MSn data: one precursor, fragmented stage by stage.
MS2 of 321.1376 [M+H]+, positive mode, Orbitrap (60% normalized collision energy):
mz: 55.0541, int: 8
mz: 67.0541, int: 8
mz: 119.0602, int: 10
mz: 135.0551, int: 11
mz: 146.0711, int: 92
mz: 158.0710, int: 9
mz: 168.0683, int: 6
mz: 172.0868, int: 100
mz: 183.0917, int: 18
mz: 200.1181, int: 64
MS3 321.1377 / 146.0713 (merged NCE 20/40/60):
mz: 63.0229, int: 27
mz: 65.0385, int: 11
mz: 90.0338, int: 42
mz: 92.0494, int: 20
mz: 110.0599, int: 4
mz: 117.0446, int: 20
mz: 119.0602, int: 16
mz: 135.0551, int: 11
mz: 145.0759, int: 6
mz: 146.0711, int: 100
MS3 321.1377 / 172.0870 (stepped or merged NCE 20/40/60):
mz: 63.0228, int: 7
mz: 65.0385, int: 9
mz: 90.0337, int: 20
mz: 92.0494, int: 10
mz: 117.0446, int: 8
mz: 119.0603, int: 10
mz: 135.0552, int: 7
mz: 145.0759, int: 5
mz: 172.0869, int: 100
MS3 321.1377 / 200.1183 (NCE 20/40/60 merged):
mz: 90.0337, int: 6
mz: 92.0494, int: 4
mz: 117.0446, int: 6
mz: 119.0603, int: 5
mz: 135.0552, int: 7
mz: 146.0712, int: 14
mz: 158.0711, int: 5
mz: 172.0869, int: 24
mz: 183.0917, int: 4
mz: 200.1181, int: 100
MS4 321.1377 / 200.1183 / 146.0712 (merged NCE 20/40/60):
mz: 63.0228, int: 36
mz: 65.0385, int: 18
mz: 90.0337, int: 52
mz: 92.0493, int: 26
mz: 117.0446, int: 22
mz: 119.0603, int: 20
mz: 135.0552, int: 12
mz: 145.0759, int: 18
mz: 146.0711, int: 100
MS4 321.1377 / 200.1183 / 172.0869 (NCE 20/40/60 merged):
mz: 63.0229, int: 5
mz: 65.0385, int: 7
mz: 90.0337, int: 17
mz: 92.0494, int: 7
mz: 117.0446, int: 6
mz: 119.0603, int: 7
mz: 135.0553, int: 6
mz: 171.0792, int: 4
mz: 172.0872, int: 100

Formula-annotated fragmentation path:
C15H21N4O2S+, minus C7H13NO2S gives C8H8N3+
C15H21N4O2S+, minus C5H11NO2S gives C10H10N3+
C15H21N4O2S+, minus C3H7NO2S gives C12H14N3+, minus C4H6 gives C8H8N3+
C15H21N4O2S+, minus C3H7NO2S gives C12H14N3+, minus C2H4 gives C10H10N3+
{"formula": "C15H20N4O2S", "smiles": "Cc1ccc(C#N)c(N2CCCC(NS(=O)(=O)C3CC3)C2)n1"}
